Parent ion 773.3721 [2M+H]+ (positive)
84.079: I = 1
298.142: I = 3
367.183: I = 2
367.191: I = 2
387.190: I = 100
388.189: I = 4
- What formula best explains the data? C19H25F3N2O3
- Can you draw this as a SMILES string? C(=O)(O)CN(C)C1CCN(C(=O)CC(C)c2ccccc2C(F)(F)F)CC1
- Identify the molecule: 2-[methyl(1-{3-[2-(trifluoromethyl)phenyl]butanoyl}piperidin-4-yl)amino]acetic acid
- MS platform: Bruker timsTOF Pro 2
- Energy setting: 40 eV
- Collision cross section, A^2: 266.3
